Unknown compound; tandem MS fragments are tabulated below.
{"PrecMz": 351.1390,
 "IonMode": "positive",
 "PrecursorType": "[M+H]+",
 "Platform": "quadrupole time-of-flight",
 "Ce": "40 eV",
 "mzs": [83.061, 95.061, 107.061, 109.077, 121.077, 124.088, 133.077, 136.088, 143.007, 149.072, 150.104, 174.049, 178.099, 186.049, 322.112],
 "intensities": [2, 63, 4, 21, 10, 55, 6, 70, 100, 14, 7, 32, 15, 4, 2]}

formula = C17H20ClFN4O
smiles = CN(Cc1c(F)cccc1Cl)C(=O)C1CNCC1c1cnn(C)c1
